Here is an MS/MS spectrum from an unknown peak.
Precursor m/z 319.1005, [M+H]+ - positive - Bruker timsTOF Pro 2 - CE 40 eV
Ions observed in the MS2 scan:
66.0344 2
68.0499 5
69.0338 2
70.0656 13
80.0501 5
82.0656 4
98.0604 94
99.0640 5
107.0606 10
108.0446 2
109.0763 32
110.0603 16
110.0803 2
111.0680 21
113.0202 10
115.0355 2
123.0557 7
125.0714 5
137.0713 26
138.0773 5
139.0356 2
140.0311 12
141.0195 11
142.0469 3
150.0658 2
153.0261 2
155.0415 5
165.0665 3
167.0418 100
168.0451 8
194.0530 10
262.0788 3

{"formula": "C15H12F2N4O2", "rdbe": "11", "smiles": "Cc1ncn(Cc2nc(-c3ccc(F)c(F)c3)no2)c(=O)c1C"}
